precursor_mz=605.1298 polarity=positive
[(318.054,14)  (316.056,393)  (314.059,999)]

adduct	[2M+Na]+
formula	C12H18ClNO3S
precursor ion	C24H36Cl2N2NaO6S2+
instrument	Bruker timsTOF Pro 2
collision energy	20 eV
ccs	242.2
